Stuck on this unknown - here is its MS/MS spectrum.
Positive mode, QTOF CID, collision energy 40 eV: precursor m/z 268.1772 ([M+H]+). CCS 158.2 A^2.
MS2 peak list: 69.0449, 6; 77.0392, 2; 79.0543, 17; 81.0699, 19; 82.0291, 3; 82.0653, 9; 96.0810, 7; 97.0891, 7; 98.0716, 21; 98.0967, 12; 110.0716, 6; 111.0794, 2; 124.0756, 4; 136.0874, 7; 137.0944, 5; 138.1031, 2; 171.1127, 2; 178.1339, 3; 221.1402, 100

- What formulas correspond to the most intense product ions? 221.1402 C11H17N4O+, 98.0716 C4H8N3+, 81.0699 C6H9+
- What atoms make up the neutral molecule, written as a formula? C12H21N5O2
- Identify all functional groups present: urea, piperidine
- Best-matching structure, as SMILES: CONC(=O)N1CCCC(Cn2nc(C)nc2C)C1
